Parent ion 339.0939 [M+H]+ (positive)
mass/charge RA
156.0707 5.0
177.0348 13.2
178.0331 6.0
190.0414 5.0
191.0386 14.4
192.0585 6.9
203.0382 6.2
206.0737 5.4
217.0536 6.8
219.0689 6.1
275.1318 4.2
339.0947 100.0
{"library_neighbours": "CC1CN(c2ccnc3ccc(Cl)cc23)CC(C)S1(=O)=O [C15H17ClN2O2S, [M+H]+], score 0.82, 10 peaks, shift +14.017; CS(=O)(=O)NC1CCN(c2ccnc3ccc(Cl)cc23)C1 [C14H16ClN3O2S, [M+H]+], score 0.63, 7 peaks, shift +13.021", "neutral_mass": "338.0856", "formula": "C16H19ClN2O2S", "smiles": "CCC1CN(c2ccnc3ccc(Cl)cc23)CC(C)S1(=O)=O", "instrument": "Bruker timsTOF Pro 2", "collision_energy": "stepped 20/40/60 eV", "ccs": "176.0"}
